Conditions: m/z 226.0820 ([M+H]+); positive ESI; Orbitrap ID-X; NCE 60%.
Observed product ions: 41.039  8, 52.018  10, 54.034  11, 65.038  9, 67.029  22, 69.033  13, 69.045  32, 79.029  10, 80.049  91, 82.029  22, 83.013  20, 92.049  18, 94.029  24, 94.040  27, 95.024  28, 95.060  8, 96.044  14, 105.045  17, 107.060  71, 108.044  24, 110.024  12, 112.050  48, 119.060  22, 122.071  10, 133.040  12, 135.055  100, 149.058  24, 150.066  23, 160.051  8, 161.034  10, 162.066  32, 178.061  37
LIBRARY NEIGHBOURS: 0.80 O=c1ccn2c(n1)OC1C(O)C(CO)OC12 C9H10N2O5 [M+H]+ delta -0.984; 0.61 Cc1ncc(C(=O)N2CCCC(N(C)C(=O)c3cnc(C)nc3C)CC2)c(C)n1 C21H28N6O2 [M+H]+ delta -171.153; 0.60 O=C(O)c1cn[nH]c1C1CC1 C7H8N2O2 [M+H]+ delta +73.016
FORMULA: C9H11N3O4
PRECURSOR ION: C9H12N3O4+
CLASS: Ethers
SMILES: N=c1ccn2c(n1)OC1C(O)C(CO)OC12
